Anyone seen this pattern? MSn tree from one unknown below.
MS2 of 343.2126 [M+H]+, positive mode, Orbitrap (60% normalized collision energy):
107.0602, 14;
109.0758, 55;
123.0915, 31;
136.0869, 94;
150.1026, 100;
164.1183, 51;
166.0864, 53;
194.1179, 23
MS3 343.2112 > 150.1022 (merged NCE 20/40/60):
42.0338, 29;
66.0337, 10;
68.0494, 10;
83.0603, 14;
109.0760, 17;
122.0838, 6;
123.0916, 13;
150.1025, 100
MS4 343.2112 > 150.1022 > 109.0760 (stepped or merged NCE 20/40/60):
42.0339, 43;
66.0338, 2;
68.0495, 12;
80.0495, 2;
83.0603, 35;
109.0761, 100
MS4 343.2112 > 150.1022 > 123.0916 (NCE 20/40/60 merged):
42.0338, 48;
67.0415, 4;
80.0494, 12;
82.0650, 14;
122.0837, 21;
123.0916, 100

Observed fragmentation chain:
C19H27N4O2+ -(C11H15NO2)-> C8H12N3+ -(C2H3N)-> C6H9N2+
C19H27N4O2+ -(C11H15NO2)-> C8H12N3+ -(CHN)-> C7H11N2+
1. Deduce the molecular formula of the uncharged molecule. C19H26N4O2
2. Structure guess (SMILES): COc1cc(OC)cc(N2CCCN(c3cc(C)nc(C)n3)CC2)c1
